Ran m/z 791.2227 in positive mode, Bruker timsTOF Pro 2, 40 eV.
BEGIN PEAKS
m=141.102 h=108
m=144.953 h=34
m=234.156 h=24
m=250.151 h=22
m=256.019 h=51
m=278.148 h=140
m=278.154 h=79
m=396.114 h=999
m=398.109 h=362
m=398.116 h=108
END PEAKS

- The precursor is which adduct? [2M+H]+
- What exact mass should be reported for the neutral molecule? 395.1070
- Which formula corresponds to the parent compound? C18H22ClN3O3S
- What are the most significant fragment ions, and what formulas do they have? 396.114 C18H23ClN3O3S+; 141.102 C7H13N2O+
- Groups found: amide, lactam, piperidine, piperazine, thiophene, aryl chloride
- Please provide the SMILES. C1CC1N1CCN(C(=O)C2CCN(C(=O)c3ccc(Cl)s3)CC2)CC1=O
